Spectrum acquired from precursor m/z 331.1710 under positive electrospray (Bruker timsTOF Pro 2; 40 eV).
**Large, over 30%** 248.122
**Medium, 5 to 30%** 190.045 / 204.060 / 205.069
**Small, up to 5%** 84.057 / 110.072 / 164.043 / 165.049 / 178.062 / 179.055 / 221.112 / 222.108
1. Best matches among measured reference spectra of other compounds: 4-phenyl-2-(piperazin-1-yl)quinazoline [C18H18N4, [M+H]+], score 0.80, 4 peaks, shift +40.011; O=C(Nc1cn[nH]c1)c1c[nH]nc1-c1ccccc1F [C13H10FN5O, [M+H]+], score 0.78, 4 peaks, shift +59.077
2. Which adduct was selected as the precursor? [M+H]+
3. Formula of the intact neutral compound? C16H22N6S
4. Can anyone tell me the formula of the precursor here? C16H23N6S+
5. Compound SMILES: c1sc2nc(C)nc(NC(C)c3nncn3C)c2c1CC(C)C
